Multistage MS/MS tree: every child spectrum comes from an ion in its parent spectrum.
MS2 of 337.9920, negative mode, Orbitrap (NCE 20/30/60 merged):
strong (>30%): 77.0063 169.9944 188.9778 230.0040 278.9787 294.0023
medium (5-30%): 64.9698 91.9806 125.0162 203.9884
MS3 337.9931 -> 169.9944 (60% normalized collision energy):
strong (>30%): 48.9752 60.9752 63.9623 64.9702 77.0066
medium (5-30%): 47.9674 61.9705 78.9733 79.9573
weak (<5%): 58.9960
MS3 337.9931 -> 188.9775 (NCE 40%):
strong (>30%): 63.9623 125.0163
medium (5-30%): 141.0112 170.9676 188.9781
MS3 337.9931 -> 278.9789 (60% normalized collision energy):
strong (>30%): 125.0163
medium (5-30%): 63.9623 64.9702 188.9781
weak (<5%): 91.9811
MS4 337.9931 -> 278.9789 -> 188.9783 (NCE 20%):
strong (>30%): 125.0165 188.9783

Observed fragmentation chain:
C11H13ClNO5S2- -(C8H5ClO2)-> C3H8NO3S2-
C11H13ClNO5S2- -(C4H7NO3S)-> C7H6ClO2S-
C11H13ClNO5S2- -(C2H3O2)-> C9H10ClNO3S2- -(C2H4NOS)-> C7H6ClO2S-
1. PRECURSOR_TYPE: [M-H]-
2. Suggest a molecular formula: C11H14ClNO5S2
3. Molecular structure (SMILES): O=S(=O)(NCC[S+](C)[O-])c1cc(Cl)cc(C(=O)O)c1C
